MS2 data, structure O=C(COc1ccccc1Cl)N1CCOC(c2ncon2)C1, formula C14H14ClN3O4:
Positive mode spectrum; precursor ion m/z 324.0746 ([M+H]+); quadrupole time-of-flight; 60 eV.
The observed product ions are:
141.0163[2];141.0101[5] = C7H6ClO+;139.0056[3];130.0127[3];113.0158[24] = C6H6Cl+;111.0001[100] = C6H4Cl+;98.0605[11] = C5H8NO+;96.0567[21] = C4H6N3+;86.0614[6] = C4H8NO+;85.0531[10] = C4H7NO+;84.9838[3];77.0391[35] = C6H5+;75.0239[13] = C6H3+;74.0160[3] = C6H2+;70.0659[2] = C4H8N+;70.0294[7] = C3H4NO+
CCS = 168.2
